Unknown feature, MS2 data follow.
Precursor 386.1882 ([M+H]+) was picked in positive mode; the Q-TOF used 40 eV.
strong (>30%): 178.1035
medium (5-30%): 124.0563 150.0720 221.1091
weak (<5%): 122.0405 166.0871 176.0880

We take [M+H]+, so the intact neutral weighs 386.1882 - 1.0073 = 385.1809 Da.
Elemental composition C21H24FN3O3 (+2.0 ppm, RDBE 11), picked from 74 formulas within 10 ppm.
Product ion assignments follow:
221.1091 C12H14FN2O+, loss of C9H11NO2
178.1035 C11H13FN+, loss of C10H12N2O3
176.0880 C11H11FN+, loss of C10H14N2O3
150.0720 C9H9FN+, loss of C12H16N2O3
124.0563 C7H7FN+, loss of C14H18N2O3
Everything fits O=C(NCC1COc2ccccc2O1)NC1CCN(c2ccc(F)cc2)CC1, a C21H24FN3O3 molecule.
